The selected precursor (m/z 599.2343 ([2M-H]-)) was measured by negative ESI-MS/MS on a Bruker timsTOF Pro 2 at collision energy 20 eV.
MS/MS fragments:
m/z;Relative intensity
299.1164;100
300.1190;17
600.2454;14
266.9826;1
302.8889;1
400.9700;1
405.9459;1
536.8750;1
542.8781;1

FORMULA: C15H16N4O3
FRAGMENTS: 299.1164 C15H15N4O3-
